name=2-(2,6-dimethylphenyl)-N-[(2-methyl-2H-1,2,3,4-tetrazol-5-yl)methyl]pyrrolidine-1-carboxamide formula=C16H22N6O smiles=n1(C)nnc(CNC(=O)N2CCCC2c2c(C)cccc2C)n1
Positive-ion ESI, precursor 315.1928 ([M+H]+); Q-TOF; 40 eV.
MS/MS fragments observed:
peak_mz = 70.065 105.070 114.078 119.086 131.086 133.065 144.094 159.118
I = 100 32 66 49 32 51 42 93
